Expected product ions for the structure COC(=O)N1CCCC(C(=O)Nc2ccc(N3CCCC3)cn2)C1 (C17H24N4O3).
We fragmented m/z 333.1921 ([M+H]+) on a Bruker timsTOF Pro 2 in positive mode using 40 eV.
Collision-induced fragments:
# m/e	Int.
142.0870	588
147.0924	210
152.0713	43
163.1106	49
164.1187	999
176.1191	83
189.0911	97
190.0982	440
202.1348	50
283.1569	110
301.1670	369
315.1823	95
CCS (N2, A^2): 180.8
